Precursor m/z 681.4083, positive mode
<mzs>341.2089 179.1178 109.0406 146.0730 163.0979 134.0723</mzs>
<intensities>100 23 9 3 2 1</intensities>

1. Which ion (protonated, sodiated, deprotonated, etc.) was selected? [2M+H]+
2. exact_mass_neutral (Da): 340.2012
3. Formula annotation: C18H24N6O
4. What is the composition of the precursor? C36H49N12O2+
5. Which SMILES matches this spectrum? CCC(CC)n1ncc(C(=O)NCc2nnc3ccc(C)cn23)c1C
6. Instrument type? Bruker timsTOF Pro 2
7. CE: stepped 20/40/60 eV
8. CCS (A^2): 268.4
